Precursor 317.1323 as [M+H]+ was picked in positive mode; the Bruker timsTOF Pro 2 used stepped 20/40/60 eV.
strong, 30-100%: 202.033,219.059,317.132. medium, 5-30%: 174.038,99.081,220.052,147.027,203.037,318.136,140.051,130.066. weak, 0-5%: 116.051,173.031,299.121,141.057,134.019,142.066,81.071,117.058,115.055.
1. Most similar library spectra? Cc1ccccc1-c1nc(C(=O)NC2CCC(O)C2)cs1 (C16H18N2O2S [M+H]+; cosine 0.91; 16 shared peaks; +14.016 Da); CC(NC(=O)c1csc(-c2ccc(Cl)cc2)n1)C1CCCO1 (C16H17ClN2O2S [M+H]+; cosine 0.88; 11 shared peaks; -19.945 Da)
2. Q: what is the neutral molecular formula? C17H20N2O2S
3. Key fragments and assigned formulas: 219.059 C11H11N2OS+, 202.033 C11H8NOS+, 174.038 C10H8NS+, 173.031 C10H7NS+, 99.081 C6H11O+
4. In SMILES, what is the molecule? Cc1ccccc1-c1nc(C(=O)NCC2(C)CCCO2)cs1
